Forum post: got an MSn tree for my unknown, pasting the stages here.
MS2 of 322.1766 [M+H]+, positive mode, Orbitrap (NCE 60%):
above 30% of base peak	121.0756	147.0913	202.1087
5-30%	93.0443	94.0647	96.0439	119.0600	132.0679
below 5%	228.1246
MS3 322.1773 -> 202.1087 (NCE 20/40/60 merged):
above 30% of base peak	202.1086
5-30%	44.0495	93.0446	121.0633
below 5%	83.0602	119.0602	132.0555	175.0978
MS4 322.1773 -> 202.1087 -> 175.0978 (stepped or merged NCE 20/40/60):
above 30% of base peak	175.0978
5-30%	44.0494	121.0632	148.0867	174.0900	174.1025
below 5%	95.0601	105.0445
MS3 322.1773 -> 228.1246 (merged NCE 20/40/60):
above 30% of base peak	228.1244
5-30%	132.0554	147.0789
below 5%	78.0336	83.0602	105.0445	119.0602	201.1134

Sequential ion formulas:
C17H20N7+ -(C7H8N2)-> C10H12N5+ -(CHN)-> C9H11N4+
C17H20N7+ -(C5H6N2)-> C12H14N5+
Formula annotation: C17H19N7. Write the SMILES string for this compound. Cc1cnn(-c2cc(N3CCN(c4ccccn4)CC3)ncn2)c1.
